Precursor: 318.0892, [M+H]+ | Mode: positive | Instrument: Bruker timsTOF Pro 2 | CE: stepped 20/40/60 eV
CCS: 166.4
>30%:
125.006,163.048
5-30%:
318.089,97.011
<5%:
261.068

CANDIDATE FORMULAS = C13H14F3N3OS (+3.0 ppm), C8H21ClN5O2PS (-7.2 ppm), C13H12ClN7O (+8.6 ppm); 62 CHNOPSFCl formulas within 10 ppm
FORMULA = C13H14F3N3OS
GROUPS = amide; thiophene; imidazole; trifluoromethyl
SMILES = Cc1ccsc1C(=O)N(C)Cc1nccn1CC(F)(F)F
